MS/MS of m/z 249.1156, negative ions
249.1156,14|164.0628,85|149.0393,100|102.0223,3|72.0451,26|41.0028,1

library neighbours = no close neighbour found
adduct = [M-H]-
candidate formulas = C12H15FN4O (-0.5 ppm), C15H14N4 (+4.1 ppm), C7H15F5N4 (+4.8 ppm), C11H19FO5 (+4.9 ppm); 7 CHNOPSFCl formulas within 5 ppm
formula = C12H15FN4O
smiles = CNC(=O)CCNc1nc2ccc(F)cc2n1C
instrument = Orbitrap ID-X, MSn scans merged into one pseudo-MS2
collision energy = merged NCE 20/30/40/60
